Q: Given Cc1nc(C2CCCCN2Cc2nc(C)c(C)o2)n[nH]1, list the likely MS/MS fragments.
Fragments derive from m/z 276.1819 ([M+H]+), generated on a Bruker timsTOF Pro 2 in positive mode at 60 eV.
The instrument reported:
    m/z=69.034; relInt=23
    m/z=78.034; relInt=30
    m/z=82.066; relInt=33
    m/z=84.056; relInt=43
    m/z=84.081; relInt=27
    m/z=92.050; relInt=29
    m/z=96.056; relInt=49
    m/z=96.081; relInt=22
    m/z=110.061; relInt=80
    m/z=110.071; relInt=23
    m/z=122.072; relInt=53
    m/z=134.072; relInt=46
    m/z=135.080; relInt=29
    m/z=136.087; relInt=92
    m/z=148.087; relInt=24
    m/z=150.103; relInt=100
CCS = 166.0
